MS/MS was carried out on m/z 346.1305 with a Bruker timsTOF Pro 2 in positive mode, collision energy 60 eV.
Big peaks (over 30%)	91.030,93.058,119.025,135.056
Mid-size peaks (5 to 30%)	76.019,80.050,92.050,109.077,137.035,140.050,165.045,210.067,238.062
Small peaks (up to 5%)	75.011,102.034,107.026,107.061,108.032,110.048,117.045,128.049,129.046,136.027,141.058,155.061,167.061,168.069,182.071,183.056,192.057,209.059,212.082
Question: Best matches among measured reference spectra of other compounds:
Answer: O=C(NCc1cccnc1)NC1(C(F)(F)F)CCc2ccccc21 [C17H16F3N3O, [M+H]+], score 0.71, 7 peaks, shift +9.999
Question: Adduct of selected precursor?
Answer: [M+H]+
Question: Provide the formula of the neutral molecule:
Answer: C19H15N5O2
Question: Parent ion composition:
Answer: C19H16N5O2+
Question: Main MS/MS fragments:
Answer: 135.056 C7H7N2O+; 119.025 C6H3N2O+; 93.058 C6H7N+
Question: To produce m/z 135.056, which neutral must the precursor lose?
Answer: C12H9N3O
Question: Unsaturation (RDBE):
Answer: 15
Question: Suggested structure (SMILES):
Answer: N#Cc1ccc(Oc2ccc(NC(=O)NCc3cccnc3)cn2)cc1
